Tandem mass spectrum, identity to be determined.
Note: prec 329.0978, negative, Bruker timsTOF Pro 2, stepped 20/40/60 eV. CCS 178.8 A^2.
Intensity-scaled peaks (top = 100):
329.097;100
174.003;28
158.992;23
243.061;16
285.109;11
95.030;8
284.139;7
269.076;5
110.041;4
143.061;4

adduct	[M-H]-
neutral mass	330.1050
precursor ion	C14H18FN2O4S-
fragments	285.109 C13H18FN2O2S-; 269.076 C12H14FN2O2S-; 243.061 C10H12FN2O2S-; 174.003 C6H5FNO2S-; 158.992 C6H4FO2S-; 95.030 C6H4F-
neutral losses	CO2 (carbon dioxide) to 285.109; C2H4O2 (acetic acid) to 269.076
formula	C14H19FN2O4S
rdbe	6
groups	carboxylic acid, tertiary amine, sulfonamide, benzene ring, piperazine, aryl fluoride
smiles	O=C(O)CCCN1CCN(S(=O)(=O)c2ccc(F)cc2)CC1
